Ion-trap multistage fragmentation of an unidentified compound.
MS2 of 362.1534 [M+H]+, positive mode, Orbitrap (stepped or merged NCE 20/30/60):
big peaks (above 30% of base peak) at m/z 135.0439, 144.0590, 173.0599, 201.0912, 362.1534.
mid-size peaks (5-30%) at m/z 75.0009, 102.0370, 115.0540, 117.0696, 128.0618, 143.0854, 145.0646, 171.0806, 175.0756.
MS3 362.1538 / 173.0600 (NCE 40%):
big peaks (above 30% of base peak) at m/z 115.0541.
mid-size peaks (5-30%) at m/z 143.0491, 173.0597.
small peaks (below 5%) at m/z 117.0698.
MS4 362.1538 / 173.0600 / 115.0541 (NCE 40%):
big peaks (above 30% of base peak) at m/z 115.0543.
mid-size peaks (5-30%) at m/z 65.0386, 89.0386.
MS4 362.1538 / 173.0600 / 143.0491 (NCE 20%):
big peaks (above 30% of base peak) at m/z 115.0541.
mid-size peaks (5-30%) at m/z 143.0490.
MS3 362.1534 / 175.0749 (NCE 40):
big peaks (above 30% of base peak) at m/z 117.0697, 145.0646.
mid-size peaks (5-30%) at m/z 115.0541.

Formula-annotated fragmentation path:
C18H24N3O3S+, minus C7H15N3OS gives C11H9O2+, minus C2H2O2 gives C9H7+
C18H24N3O3S+, minus C7H15N3OS gives C11H9O2+, minus CH2O gives C10H7O+
C18H24N3O3S+, minus C7H13N3OS gives C11H11O2+
formula	C18H23N3O3S
smiles	CCCc1nsc(NCC2(c3ccc4c(c3)OCO4)CCOCC2)n1
